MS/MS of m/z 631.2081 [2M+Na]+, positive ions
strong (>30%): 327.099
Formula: C12H20N2O5S
Instrument: Bruker timsTOF Pro 2
Collision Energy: 20/40/60 eV combined
Ccs: 226.4
